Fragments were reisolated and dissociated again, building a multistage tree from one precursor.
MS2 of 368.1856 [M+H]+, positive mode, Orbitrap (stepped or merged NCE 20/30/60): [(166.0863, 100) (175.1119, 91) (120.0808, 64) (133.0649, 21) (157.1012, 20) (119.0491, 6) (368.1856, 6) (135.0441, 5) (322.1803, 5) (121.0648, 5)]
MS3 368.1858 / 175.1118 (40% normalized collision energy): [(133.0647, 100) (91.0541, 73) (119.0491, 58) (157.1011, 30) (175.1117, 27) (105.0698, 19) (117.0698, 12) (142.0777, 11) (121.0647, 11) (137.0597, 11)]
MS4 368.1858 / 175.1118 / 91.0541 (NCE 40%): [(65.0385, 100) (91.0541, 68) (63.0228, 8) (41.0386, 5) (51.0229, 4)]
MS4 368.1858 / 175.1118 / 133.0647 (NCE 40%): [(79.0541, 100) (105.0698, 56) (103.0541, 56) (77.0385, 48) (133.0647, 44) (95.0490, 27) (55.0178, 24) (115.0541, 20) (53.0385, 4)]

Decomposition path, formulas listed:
C22H26NO4+, minus C10H11NO3 gives C12H15O+, minus C5H8O gives C7H7+
C22H26NO4+, minus C10H11NO3 gives C12H15O+, minus C3H6 gives C9H9O+
Formula	C22H25NO4
Class	Organic acids and derivatives > Carboxylic acids and derivatives
Smiles	CC1(C)CCc2cc(CC(=O)NC(Cc3ccccc3)C(=O)O)ccc2O1
